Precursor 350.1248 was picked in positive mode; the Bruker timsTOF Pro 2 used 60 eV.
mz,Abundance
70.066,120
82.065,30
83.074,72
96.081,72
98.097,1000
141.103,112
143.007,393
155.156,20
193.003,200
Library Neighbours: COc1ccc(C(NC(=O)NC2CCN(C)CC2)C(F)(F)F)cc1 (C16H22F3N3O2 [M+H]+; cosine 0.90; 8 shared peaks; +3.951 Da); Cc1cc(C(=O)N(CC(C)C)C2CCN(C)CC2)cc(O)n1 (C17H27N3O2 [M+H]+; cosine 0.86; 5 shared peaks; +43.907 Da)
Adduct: [M+H]+
Candidate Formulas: C14H20FNO8 (+0.7 ppm), C15H19ClF3N3O (+1.9 ppm), C13H24ClF3NO2P (-2.9 ppm), C12H25F2NO4S2 (-5.1 ppm), C14H27Cl2F2NS (-9.8 ppm); 77 CHNOPSFCl formulas within 10 ppm
Formula: C15H19ClF3N3O
Smiles: CN1CCC(NC(=O)NC(c2ccc(Cl)cc2)C(F)(F)F)CC1
